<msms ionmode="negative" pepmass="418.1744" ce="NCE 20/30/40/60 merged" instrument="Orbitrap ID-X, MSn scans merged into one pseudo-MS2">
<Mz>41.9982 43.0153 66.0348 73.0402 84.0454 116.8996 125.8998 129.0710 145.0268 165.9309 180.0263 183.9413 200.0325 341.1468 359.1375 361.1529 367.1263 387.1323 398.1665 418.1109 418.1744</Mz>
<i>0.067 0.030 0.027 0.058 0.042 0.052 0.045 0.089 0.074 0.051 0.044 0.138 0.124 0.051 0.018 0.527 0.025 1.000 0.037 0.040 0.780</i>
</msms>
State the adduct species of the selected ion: [M-H]-
Monoisotopic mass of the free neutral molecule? 419.1821
What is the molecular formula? C22H24F3N3O2
Write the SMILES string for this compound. CNC(=O)N1CCCC(c2cccc(C(=O)NCc3ccc(C(F)(F)F)cc3)c2)C1
Annotated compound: N-METHYL-3-[3-({[4-(TRIFLUOROMETHYL)PHENYL]METHYL}CARBAMOYL)PHENYL]PIPERIDINE-1-CARBOXAMIDE
